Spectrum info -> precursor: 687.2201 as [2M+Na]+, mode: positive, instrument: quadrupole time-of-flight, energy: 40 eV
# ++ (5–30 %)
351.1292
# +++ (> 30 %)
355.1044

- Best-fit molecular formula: C15H16F4N2O2
